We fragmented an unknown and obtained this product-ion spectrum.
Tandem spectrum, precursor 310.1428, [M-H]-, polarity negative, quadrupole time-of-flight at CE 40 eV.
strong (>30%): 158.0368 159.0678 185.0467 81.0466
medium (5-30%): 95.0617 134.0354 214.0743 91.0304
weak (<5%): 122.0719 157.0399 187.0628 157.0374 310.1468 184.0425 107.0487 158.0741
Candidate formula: C15H17N7O
Give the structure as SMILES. CN(Cc1cnn(C)c1)C(=O)Nc1ccc(-n2cccn2)nc1
